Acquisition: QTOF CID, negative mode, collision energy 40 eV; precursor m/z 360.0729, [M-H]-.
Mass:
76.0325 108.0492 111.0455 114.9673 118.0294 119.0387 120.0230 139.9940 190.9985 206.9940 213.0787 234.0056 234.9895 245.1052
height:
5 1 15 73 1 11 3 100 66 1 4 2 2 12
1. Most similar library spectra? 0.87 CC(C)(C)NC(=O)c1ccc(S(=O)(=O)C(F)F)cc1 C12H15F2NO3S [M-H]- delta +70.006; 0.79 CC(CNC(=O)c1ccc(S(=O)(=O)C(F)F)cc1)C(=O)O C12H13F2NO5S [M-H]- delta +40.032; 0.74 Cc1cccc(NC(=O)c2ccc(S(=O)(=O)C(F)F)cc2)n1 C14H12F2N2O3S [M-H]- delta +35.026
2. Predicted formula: C15H17F2NO5S
3. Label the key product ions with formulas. 190.9985 C7H5F2O2S-, 139.9940 C6H4O2S-, 114.9673 CHF2O2S-
4. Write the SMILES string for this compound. C(=O)(OC)C1CCCC1NC(=O)c1ccc(S(=O)(=O)C(F)F)cc1
